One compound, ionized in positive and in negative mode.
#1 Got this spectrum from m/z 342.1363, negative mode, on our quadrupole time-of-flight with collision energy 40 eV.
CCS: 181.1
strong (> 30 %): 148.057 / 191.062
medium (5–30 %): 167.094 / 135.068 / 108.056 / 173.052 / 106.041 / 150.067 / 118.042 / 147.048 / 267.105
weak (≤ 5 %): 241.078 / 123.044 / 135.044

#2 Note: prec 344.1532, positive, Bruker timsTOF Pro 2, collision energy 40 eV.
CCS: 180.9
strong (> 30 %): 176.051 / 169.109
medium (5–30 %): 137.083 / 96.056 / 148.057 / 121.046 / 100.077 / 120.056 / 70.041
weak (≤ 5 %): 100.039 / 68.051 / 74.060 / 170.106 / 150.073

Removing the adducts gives 343.1436 from 342.1363 as [M-H]-; 343.1459 from 344.1532 as [M+H]+.
{"formula": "C17H18FN5O2", "fragments": "from the [M+H]+ precursor, 176.051 C10H7FNO+; 148.057 C9H7FN+; 137.083 C6H9N4+; 100.077 C5H10NO+; 70.041 C2H4N3+", "smiles": "COC1CC(c2ncn[nH]2)N(C(=O)c2cc3c(C)cc(F)cc3[nH]2)C1"}
